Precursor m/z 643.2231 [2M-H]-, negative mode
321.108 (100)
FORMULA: C14H13F3N6
PRECURSOR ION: C28H25F6N12-
INSTRUMENT: Bruker timsTOF Pro 2
COLLISION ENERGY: 20 eV
CCS: 234.5
